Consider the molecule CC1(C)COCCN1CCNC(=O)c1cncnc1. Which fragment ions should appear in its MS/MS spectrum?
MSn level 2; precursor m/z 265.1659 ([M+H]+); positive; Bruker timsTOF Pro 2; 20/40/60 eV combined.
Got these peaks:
#mz	Abundance
79.0300	0.14
107.0250	0.63
116.1078	0.05
150.0671	1.00
193.1093	0.15
265.1665	0.81
